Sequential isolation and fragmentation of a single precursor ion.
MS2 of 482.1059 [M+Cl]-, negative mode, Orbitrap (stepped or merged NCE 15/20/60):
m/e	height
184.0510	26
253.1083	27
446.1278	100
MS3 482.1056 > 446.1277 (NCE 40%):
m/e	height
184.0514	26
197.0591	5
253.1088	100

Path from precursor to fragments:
C23H21ClN5O3S- -(ClH)-> C23H20N5O3S-
Formula: C23H21N5O3S. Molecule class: Diazinanes / Piperazines. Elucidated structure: c12ccccc1oc1c(N3CCN(C(=S)NCc4ccc5c(c4)OCO5)CC3)ncnc12. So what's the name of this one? Amuvatinib.
